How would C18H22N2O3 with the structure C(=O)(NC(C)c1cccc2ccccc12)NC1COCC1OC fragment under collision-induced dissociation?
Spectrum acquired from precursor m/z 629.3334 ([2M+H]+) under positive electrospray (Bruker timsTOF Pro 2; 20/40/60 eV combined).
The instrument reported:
(118.0855, 15)
(315.1713, 100)
CCS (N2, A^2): 239.7
